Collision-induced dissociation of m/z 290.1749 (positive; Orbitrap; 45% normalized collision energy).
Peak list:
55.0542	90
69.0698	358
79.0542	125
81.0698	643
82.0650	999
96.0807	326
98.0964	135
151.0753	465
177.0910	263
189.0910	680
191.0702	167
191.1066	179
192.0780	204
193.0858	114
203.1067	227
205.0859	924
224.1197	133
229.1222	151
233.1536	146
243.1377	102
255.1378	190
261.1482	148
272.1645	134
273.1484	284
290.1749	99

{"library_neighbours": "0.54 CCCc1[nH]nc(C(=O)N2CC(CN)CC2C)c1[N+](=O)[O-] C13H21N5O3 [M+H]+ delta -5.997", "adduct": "[M+H]+", "formula": "C17H23NO3", "rdbe": "7", "smiles": "O(C)c1cc2c(cc1OC)CC(CC1CCNCC1)C2=O"}
